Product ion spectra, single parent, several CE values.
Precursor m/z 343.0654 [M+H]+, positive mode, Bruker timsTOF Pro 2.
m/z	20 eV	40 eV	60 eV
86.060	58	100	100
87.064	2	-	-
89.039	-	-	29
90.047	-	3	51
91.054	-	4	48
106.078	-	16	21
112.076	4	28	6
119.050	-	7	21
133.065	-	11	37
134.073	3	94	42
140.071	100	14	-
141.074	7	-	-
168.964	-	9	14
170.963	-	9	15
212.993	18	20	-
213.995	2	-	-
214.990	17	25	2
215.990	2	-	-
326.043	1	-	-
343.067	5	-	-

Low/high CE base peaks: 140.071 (C7H10NO2+) / 86.060 (C4H8NO+).
Suggest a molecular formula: C14H19BrN2O3. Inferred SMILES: Cc1ccc(OC(C)C(=O)NCCCC(N)=O)c(Br)c1.
